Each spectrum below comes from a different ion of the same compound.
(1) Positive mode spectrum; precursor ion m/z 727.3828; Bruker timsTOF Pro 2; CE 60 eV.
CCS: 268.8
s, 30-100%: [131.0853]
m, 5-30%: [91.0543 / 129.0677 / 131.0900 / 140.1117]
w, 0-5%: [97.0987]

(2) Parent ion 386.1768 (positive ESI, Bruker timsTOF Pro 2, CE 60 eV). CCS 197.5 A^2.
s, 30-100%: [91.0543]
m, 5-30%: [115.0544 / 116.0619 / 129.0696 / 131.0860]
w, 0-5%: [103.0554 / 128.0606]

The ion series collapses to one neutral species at 363.1878 from 727.3828 as [2M+H]+; 363.1876 from 386.1768 as [M+Na]+.
Question: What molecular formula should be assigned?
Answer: C20H29NO3S
Question: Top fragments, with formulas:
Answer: from the [M+Na]+ precursor, 131.0860 C10H11+; 129.0696 C10H9+; 116.0619 C9H8+; 115.0544 C9H7+; 91.0543 C7H7+
Question: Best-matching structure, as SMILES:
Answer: CC1CCCCC1NC(=O)C(C)S(=O)(=O)Cc1ccccc1C1CC1
